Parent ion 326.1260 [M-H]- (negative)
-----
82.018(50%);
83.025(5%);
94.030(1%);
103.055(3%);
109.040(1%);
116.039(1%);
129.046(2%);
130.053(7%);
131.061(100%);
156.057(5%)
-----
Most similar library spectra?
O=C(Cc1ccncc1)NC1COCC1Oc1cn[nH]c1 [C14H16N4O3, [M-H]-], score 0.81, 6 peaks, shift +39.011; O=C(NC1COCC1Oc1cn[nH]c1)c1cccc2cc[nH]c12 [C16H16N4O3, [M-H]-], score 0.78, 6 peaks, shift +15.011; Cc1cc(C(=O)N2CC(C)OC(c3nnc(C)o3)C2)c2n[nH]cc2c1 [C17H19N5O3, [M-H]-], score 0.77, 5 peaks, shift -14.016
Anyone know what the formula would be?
C16H17N5O3
Product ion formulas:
156.057 C9H6N3-, 131.061 C8H7N2-, 130.053 C5H8NO3-
Functional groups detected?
amide; pyridine; pyrazole
Structure, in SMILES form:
Cc1ccn2ncc(C(=O)NC3COCC3Oc3cn[nH]c3)c2c1
Instrument:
Bruker timsTOF Pro 2
CE:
60 eV
CCS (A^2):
174.4
